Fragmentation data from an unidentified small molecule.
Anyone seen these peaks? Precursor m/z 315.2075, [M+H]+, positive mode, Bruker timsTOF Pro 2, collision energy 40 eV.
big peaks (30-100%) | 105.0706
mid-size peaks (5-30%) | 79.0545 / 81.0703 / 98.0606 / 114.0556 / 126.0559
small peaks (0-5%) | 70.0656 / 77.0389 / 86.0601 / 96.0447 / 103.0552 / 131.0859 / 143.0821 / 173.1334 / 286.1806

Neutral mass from [M+H]+: 315.2075 - 1.0073 = 314.2002 Da.
Of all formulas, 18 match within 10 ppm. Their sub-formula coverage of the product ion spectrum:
C16H27FN2O3 -1.1 ppm, 95%
C19H26N2O2 +2.5 ppm, 100%
C16H30N2O2S -8.2 ppm, 95%
Best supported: C19H26N2O2, mass error +2.5 ppm, RDBE 8.
Explained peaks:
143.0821 C6H11N2O2+, loss of C13H16
126.0559 C6H8NO2+, loss of C13H19N
114.0556 C5H8NO2+, loss of C14H19N
105.0706 C8H9+, loss of C11H18N2O2
98.0606 C5H8NO+, loss of C14H19NO
81.0703 C6H9+, loss of C13H18N2O2
79.0545 C6H7+, loss of C13H20N2O2
The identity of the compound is Cc1cccc(C2(CNC(=O)C3CCC(=O)NC3)CCCC2)c1, formula C19H26N2O2.
